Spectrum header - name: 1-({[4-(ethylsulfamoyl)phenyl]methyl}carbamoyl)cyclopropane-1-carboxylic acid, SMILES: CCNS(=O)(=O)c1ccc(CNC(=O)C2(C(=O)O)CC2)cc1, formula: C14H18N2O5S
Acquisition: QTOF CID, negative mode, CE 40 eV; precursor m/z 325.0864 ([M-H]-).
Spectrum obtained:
168.013 <100%>
120.045 <25%>
184.043 <16%>
104.050 <15%>
281.095 <11%>
108.012 <11%>
237.046 <8%>
84.045 <8%>
